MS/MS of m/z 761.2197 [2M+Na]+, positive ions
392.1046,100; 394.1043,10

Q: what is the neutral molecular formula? C19H19N3O3S. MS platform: Bruker timsTOF Pro 2. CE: stepped 20/40/60 eV. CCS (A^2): 268.9.
